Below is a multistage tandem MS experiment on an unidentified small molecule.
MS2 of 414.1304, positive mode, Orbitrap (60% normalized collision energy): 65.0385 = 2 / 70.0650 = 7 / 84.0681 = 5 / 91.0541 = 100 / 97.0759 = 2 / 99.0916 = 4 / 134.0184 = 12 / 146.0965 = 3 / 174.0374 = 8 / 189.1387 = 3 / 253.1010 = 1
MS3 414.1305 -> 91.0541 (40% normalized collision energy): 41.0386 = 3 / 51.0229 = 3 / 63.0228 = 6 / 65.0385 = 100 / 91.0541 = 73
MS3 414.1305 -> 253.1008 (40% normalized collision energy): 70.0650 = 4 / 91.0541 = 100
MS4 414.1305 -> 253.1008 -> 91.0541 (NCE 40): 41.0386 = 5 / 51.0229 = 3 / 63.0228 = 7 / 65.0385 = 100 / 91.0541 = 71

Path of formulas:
C21H24N3O2S2+ -(C14H17N3O2S2)-> C7H7+
C21H24N3O2S2+ -(C9H7NS)-> C12H17N2O2S+ -(C5H10N2O2S)-> C7H7+
{"adduct": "[M+H]+", "formula": "C21H23N3O2S2", "smiles": "O=S(=O)(Cc1ccccc1)N1CCN(Cc2nc(-c3ccccc3)cs2)CC1"}
